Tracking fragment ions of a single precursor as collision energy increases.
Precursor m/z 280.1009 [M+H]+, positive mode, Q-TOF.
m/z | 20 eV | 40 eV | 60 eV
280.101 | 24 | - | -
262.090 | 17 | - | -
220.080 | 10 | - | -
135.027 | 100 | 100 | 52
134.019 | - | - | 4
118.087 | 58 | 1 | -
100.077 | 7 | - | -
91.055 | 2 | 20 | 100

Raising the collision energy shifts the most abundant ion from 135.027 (C8H7S+) to 91.055 (C7H7+).
FRAGMENTS	262.090 C14H16NO2S+; 135.027 C8H7S+; 118.087 C5H12NO2+; 91.055 C7H7+
FORMULA	C14H17NO3S
NAME	3-[1-(2,3-dihydro-1-benzothiophen-3-yl)-N-ethylformamido]propanoic acid
SMILES	CCN(CCC(=O)O)C(=O)C1CSc2ccccc21
